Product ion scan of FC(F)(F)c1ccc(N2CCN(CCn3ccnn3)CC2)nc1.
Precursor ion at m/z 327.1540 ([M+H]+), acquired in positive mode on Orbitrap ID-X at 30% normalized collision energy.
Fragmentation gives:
dominant (over 30%) | 69.0331 194.0633
intermediate (5 to 30%) | 134.0960
minor (up to 5%) | 177.0372
